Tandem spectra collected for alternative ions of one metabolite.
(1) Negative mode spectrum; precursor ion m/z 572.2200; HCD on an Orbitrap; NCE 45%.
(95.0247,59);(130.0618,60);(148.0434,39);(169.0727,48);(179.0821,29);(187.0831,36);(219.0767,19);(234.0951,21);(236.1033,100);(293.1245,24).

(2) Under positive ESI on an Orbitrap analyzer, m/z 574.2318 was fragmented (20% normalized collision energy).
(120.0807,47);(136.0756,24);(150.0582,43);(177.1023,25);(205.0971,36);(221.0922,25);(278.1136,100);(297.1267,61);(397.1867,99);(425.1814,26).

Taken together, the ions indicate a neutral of 573.2273 from 572.2200 as [M-H]-, 573.2245 from 574.2318 as [M+H]+.
FORMULA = C27H35N5O7S
FRAGMENTS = from the [M+H]+ precursor, 397.1867 C21H25N4O4+, 297.1267 C14H21N2O3S+, 278.1136 C13H16N3O4+, 150.0582 C5H12NO2S+, 120.0807 C8H10N+
NP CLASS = Amino acids and Peptides > Small peptides
SMILES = CSCCC(NC(=O)C(Cc1ccccc1)NC(=O)CNC(=O)CNC(=O)C(N)Cc1ccc(O)cc1)C(=O)O
NAME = MET-enkephalin
REPORTED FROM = Mytilus edulis
